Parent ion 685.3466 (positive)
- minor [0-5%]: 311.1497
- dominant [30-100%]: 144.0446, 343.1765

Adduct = [2M+H]+
Formula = C18H22N4O3
Fragments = 343.1765 C18H23N4O3+; 144.0446 C9H6NO+
Smiles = COCCN1C(=O)NC2CN(C(=O)c3cccc4[nH]ccc34)CCC21
Instrument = Bruker timsTOF Pro 2
Collision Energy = 40 eV
Ccs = 256.2
